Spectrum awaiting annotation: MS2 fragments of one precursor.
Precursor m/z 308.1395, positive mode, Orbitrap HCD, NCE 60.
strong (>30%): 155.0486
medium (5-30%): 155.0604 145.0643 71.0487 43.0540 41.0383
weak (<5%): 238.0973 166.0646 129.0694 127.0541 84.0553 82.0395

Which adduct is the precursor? [M+H]+
Theoretical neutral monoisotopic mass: 307.1321
Which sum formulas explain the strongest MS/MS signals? 155.0486 C11H7O+, 71.0487 C4H7O+, 43.0540 C3H7+
Which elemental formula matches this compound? C18H17N3O2
Rings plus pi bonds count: 12
Compound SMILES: O=C(Nc1cnn(C2CCOC2)c1)c1cccc2ccccc12
